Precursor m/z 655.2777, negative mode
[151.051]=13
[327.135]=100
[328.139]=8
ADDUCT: [2M-H]-
NEUTRAL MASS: 328.1423
FORMULA: C18H20N2O4
FRAGMENTS: 327.135 C18H19N2O4-; 151.051 C7H7N2O2-
SMILES: CCC(CNC(=O)c1ccn(C)c(=O)c1)(C(=O)O)c1ccccc1
INSTRUMENT: Bruker timsTOF Pro 2
COLLISION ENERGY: 20 eV
CCS: 242.8
